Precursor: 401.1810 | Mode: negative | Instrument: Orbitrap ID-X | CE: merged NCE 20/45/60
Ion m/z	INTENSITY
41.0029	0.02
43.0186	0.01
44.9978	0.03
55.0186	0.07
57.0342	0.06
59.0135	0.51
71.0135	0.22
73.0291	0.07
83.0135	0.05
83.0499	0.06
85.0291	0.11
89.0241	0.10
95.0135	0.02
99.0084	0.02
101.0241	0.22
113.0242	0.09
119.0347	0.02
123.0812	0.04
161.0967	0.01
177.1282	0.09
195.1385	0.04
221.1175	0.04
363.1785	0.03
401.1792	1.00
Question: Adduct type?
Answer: [M-H]-
Question: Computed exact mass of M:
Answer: 402.1890
Question: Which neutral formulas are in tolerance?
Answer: C13H31FN6O3S2 (-0.1 ppm), C21H27FN4OS (-1.7 ppm), C19H30O9 (-1.8 ppm), C17H29F3O7 (+4.3 ppm), C11H22F4N10O2 (+4.8 ppm); 52 CHNOPSFCl formulas within 5 ppm
Question: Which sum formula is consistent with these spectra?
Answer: C19H30O9
Question: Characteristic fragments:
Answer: 113.0242 = hexuronic-acid or hexose ring fragment, 59.0135 = acetate or sugar cross-ring ion
Question: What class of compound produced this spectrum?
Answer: Fatty Acyls / Fatty acyl glycosides
Question: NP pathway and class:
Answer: Terpenoids / Apocarotenoids
Question: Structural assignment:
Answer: CC(CCC1C(C(=O)O)=CC(=O)CC1(C)C)OC1OC(CO)C(O)C(O)C1O
Question: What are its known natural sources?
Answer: Ornithogalum umbellatum
